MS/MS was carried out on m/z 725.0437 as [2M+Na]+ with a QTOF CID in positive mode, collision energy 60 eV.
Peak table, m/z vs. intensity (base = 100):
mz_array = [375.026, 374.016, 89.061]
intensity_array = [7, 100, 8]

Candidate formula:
C15H14ClN3OS2
Assigned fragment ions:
374.016 C15H14ClN3NaOS2+
Count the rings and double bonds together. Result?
10
